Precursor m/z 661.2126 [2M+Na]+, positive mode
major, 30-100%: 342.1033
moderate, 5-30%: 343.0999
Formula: C16H15F2N3O2
Instrument: Bruker timsTOF Pro 2
Collision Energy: 20 eV
